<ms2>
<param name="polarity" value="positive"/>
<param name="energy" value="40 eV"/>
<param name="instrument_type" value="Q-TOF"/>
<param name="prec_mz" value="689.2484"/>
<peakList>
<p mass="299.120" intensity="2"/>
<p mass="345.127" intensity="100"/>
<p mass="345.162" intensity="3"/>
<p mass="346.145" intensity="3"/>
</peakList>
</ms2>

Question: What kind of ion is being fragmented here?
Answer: [2M+H]+
Question: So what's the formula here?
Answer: C18H20N2O3S
Question: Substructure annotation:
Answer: carboxylic acid; amide; benzene ring; piperidine; thiazole
Question: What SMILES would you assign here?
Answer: Cc1nc(C)c(C(=O)N2CCC(C(=O)O)(c3ccccc3)CC2)s1
